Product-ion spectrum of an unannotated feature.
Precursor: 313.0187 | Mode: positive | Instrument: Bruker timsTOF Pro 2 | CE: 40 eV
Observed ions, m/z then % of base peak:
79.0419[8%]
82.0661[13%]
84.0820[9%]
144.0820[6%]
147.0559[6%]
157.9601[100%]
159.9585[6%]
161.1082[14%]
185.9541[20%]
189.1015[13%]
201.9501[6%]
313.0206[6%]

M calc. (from [M+H]+): 313.0187 - 1.0073 = 312.0114 Da
Elemental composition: C12H13BrN2O3, +1.5 ppm, RDBE 7.
Fragments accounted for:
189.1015 C11H13N2O+, loss of CHBrO2
185.9541 C6H5BrNO+, loss of C6H9NO2
161.1082 C10H13N2+, loss of C2HBrO3
157.9601 C5H5BrN+, loss of C7H9NO3
82.0661 C5H8N+, loss of C7H6BrNO3
Final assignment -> 1-(3-bromopyridine-4-carbonyl)piperidine-2-carboxylic acid, C12H13BrN2O3, O=C(O)C1CCCCN1C(=O)c1ccncc1Br
